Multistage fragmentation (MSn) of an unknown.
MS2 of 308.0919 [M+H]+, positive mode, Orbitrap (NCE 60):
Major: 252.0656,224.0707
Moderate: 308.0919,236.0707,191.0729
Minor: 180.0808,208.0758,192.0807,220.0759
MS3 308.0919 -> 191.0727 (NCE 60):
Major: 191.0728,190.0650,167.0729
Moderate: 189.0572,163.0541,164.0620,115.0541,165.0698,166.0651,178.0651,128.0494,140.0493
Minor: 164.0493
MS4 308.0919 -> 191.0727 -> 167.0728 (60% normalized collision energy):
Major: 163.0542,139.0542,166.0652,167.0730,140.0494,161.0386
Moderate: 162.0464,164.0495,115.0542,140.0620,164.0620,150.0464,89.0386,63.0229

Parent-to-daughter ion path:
C18H14NO4+ -(C4H5O4)-> C14H9N+ -(C2)-> C12H9N+
Q: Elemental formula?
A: C18H13NO4
Q: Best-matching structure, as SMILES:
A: O=C(O)c1cc(-c2ccc3c(c2)OCCO3)nc2ccccc12
